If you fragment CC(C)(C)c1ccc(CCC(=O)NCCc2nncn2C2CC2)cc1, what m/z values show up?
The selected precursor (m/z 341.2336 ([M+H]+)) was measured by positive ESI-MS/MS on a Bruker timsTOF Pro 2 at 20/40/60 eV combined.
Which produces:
LARGE (>30%) at m/z 341.2337 153.1142 136.0877.
MEDIUM (5-30%) at m/z 124.0877.
SMALL (<5%) at m/z 323.2232 147.1177 111.0671 84.0562 132.0938 133.0656.
Ion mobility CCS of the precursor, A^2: 181.7
